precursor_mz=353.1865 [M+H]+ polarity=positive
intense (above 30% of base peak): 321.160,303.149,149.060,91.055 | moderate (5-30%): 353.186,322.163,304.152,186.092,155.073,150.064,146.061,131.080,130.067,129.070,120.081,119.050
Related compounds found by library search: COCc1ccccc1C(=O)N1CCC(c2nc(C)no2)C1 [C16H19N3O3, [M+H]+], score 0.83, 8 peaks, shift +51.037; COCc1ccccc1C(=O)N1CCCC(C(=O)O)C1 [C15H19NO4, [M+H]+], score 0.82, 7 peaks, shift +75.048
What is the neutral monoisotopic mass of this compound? 352.1787
Formula: C21H24N2O3
Diagnostic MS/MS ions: 91.055 = benzyl/tropylium
Substructure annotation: amide, lactam, methoxy, benzene ring
Enter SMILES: COCc1ccccc1C(=O)NCC1CC(=O)N(C)C1c1ccccc1
Substance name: 2-(methoxymethyl)-N-{[(2R,3S)-1-methyl-5-oxo-2-phenylpyrrolidin-3-yl]methyl}benzamide
Instrument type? Bruker timsTOF Pro 2
Energy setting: 20/40/60 eV combined
Collision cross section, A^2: 180.4
